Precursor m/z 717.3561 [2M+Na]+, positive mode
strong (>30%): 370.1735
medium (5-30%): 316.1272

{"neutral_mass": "347.1845", "formula": "C18H25N3O4", "fragments": "370.1735 C18H25N3NaO4+; 316.1272 C14H19N3NaO4+", "smiles": "CCC1CN(C(=O)c2cnc(OCC3CC3)cn2)CC2(CCOC2)O1", "name": "9-[5-(cyclopropylmethoxy)pyrazine-2-carbonyl]-7-ethyl-2,6-dioxa-9-azaspiro[4.5]decane", "instrument": "Bruker timsTOF Pro 2", "collision_energy": "40 eV", "ccs": "279.6"}
